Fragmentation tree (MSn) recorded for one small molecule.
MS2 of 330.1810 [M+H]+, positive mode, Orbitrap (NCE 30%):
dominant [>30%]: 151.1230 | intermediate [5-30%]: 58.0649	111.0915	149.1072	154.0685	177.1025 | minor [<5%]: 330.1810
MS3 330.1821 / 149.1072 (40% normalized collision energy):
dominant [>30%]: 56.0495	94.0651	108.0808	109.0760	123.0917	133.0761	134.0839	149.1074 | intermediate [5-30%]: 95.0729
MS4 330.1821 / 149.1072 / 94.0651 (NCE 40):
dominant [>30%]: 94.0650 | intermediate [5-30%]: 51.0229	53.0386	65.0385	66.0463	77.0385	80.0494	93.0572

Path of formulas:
C18H24N3O3+, minus C9H11NO3 gives C9H13N2+, minus C3H5N gives C6H8N+
formula	C18H23N3O3
smiles	CCC(NC(=O)Cc1cccc(C(=O)O)c1)c1c(C)nn(C)c1C
